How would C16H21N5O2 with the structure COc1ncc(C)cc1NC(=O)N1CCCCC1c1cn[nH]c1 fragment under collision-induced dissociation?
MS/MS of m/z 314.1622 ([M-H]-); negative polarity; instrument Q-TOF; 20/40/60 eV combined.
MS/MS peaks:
106.054:7[C6H6N2-] 122.048:66 137.072:22[C7H9N2O-] 150.103:15[C8H12N3-] 176.083:100[C9H10N3O-] 246.126:10[C13H16N3O2-] 314.163:28[C16H20N5O2-]
Collision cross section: 178.9
